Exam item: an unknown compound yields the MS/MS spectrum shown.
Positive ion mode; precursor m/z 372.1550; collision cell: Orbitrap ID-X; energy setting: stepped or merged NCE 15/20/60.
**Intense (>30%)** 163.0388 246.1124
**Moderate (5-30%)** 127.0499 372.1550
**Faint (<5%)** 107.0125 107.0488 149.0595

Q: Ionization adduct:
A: [M+H]+
Q: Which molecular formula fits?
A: C19H21N3O5
Q: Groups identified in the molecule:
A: amide; methoxy; benzene ring; piperidine; pyrimidine
Q: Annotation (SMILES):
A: COc1cnc(OC2CCN(C(=O)c3cccc4c3OCCO4)CC2)nc1
